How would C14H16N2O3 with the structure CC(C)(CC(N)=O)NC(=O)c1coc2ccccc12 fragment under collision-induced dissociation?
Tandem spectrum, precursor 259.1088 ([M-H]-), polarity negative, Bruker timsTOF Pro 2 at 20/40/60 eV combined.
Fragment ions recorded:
intense at m/z 117.035 [C8H5O-] / 160.040 [C9H6NO2-] / 200.072 [C12H10NO2-] / 259.109 [C14H15N2O3-].
moderate at m/z 133.065 / 159.044 / 182.058.
faint at m/z 131.049 / 133.028 / 141.067 [C6H9N2O2-].
Collision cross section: 160.5
